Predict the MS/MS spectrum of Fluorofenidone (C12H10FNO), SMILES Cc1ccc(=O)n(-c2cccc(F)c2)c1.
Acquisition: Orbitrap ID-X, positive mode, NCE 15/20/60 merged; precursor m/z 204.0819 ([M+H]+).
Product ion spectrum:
65.0387: 35
92.0496: 15 C6H6N+
110.0602: 25 C6H8NO+
141.0576: 3 C10H7N+
204.0822: 100 C12H11FNO+
